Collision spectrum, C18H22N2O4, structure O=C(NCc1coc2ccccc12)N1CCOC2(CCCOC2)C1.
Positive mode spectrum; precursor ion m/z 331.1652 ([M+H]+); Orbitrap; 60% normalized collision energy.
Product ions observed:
131.0488 (1.00)(C9H7O+) 74.0597 (0.70)(C3H8NO+) 97.0645 (0.55)(C6H9O+) 56.0493 (0.38)(C3H6N+) 70.0284 (0.27)(C3H4NO+) 114.0910 (0.18)(C6H12NO+) 69.0696 (0.18)(C5H9+) 79.0539 (0.18)(C6H7+) 67.0539 (0.13)(C5H7+) 103.0539 (0.13)(C8H7+) 96.0805 (0.10)(C6H10N+) 43.0177 (0.08)(C2H3O+) 94.0648 (0.08)(C6H8N+) 45.0333 (0.06)(C2H5O+) 72.0441 (0.06)(C3H6NO+) 42.0337 (0.05)(C2H4N+)
